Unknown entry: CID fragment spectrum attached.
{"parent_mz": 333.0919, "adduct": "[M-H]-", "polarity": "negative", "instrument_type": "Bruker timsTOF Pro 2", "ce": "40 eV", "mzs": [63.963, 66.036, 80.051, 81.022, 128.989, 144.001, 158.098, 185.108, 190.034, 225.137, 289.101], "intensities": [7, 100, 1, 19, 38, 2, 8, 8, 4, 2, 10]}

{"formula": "C16H18N2O4S", "smiles": "O=S(=O)(NC1CC(C)(C)c2ccccc21)c1c[nH]c(C(=O)O)c1", "name": "4-[(3,3-dimethyl-2,3-dihydro-1H-inden-1-yl)sulfamoyl]-1H-pyrrole-2-carboxylic acid"}
